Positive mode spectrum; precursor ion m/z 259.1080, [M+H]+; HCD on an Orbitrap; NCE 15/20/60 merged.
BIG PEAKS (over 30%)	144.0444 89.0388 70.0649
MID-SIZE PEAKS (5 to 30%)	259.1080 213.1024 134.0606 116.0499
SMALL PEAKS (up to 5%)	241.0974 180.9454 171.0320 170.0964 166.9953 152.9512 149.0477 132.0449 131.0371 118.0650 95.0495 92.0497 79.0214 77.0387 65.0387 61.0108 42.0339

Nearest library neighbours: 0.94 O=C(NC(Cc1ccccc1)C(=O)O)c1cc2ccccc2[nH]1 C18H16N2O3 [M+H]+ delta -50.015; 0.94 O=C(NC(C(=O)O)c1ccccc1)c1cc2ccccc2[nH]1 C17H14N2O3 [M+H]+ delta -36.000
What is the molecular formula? C14H14N2O3
For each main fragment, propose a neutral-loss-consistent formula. 241.0974 C14H13N2O2+; 213.1024 C13H13N2O+; 144.0444 C9H6NO+; 116.0499 C8H6N+; 70.0649 C4H8N+
What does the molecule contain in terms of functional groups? carboxylic acid; amide; benzene ring; indole
Which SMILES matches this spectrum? O=C(NC1(C(=O)O)CCC1)c1cc2ccccc2[nH]1
